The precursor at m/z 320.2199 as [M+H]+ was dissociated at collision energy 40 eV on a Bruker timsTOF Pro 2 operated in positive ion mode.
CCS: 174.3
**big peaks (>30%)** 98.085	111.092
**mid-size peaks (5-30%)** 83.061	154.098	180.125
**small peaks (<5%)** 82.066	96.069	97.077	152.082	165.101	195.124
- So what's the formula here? C15H25N7O
- Suggested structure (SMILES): CC(C)(C)n1ncnc1CN1CCN(C)C(c2nc(C)no2)C1
